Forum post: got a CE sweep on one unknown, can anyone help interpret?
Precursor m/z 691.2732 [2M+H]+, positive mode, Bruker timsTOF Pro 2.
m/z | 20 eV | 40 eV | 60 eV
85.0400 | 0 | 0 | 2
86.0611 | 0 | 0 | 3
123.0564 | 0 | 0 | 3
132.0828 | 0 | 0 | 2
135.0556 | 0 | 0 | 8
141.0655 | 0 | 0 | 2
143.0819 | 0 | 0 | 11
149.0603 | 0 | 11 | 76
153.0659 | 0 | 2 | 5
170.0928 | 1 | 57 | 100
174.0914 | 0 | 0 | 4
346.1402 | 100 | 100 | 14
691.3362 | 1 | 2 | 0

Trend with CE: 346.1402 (C17H20N3O5+) dominant early, 170.0928 (C7H12N3O2+) dominant late.
{"fragments": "346.1402 C17H20N3O5+; 170.0928 C7H12N3O2+; 149.0603 C9H9O2+; 143.0819 C6H11N2O2+", "formula": "C17H19N3O5", "smiles": "O=C(Cc1ccc2c(c1)OCCO2)NC1COCC1Oc1cn[nH]c1"}
